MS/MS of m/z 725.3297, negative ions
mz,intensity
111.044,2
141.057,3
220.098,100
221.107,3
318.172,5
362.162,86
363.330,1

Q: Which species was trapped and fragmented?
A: [2M-H]-
Q: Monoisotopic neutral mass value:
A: 363.1682
Q: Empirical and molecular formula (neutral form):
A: C19H25NO6
Q: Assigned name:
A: 2-(4-{4-[(oxolan-2-yl)methoxy]benzamido}oxan-4-yl)acetic acid
Q: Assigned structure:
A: O=C(O)CC1(NC(=O)c2ccc(OCC3CCCO3)cc2)CCOCC1
Q: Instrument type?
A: Bruker timsTOF Pro 2
Q: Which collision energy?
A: 60 eV
Q: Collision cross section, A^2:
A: 261.9
